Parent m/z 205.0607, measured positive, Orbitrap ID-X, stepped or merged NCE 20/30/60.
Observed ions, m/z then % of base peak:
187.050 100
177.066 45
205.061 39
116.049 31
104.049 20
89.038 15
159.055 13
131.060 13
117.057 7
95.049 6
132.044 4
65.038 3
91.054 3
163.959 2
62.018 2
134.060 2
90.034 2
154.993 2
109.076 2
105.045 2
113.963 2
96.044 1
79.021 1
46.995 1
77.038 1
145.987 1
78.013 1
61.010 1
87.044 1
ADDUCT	[M+H]+
FORMULA	C10H8N2O3
SMILES	O=C(O)c1cccc(-n2cc[nH]c2=O)c1
